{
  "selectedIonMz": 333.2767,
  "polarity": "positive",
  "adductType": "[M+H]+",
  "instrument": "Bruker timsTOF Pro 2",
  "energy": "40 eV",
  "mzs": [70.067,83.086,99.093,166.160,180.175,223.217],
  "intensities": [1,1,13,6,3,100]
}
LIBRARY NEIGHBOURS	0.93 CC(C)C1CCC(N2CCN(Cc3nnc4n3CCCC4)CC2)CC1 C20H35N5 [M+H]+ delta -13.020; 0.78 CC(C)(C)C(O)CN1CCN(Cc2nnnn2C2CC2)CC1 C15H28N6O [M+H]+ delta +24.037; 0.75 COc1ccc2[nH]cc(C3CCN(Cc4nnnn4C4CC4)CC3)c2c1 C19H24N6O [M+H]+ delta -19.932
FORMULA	C18H32N6
SMILES	CC(C)C1CCC(N2CCN(Cc3nnnn3C3CC3)CC2)CC1
NAME	1-[(1-cyclopropyl-1H-1,2,3,4-tetrazol-5-yl)methyl]-4-[4-(propan-2-yl)cyclohexyl]piperazine
